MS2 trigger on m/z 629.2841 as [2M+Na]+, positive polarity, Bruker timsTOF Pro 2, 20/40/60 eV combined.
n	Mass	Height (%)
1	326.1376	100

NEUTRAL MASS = 303.1471
FORMULA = C17H21NO4
